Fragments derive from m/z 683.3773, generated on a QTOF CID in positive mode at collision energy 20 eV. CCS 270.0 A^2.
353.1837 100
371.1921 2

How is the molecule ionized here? [2M+Na]+
Neutral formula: C19H26N2O3
What's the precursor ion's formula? C38H52N4NaO6+
Which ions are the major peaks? 353.1837 C19H26N2NaO3+
